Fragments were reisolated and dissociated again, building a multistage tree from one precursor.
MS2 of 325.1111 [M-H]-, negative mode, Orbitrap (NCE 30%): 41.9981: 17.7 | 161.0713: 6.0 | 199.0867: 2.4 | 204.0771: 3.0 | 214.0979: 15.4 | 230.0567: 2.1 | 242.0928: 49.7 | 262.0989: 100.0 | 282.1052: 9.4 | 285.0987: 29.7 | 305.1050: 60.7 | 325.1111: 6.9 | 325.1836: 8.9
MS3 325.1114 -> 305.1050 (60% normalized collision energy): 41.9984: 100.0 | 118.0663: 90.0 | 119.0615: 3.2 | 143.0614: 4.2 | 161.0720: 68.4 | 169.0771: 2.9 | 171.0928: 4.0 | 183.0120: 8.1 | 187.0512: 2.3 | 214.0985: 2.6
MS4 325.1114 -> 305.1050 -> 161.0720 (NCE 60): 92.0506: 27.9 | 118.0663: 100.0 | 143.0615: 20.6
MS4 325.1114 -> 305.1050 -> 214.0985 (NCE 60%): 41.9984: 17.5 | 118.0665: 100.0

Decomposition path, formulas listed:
C14H15F2N4O3- -(FH)-> C14H14FN4O3- -(C5H5FN2O2)-> C9H9N2O-
C14H15F2N4O3- -(FH)-> C14H14FN4O3- -(C2H2FNO2)-> C12H12N3O-
{"formula": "C14H16F2N4O3", "smiles": "NC(CC(F)F)C(=O)Nc1ccc(C2CC(=O)NC(=O)N2)cc1"}
